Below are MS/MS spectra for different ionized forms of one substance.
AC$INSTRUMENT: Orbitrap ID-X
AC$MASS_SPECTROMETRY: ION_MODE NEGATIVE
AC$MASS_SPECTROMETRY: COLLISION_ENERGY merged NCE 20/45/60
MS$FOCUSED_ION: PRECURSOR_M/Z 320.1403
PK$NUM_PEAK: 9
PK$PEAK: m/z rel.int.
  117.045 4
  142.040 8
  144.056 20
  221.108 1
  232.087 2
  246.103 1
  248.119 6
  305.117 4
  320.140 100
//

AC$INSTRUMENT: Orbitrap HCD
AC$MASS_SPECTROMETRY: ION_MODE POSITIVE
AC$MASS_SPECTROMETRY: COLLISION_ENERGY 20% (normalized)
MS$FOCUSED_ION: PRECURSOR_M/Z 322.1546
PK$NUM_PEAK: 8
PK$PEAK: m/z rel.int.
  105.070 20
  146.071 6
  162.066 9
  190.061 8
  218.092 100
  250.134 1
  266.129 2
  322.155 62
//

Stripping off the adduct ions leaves 321.1476 from 320.1403 as [M-H]-; 321.1473 from 322.1546 as [M+H]+.
Identify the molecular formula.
C19H19N3O2
Identify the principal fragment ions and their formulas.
from the [M+H]+ precursor, 218.092 C11H12N3O2+; 190.061 C9H8N3O2+; 162.066 C8H8N3O+; 146.071 C8H8N3+; 105.070 C8H9+
Suggested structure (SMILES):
c1ccc2nc(C(=O)OCC)nc(NC(C)c3ccccc3)c2c1
